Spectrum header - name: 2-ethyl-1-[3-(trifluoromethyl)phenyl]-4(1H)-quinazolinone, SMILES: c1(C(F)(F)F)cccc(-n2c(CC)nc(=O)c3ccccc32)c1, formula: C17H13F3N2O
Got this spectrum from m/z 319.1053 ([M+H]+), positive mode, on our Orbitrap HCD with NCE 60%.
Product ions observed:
56.0494:51 195.0677:13 200.0679:38 216.0619:15 244.0567:51 264.0629:100 303.0738:35 319.1049:77
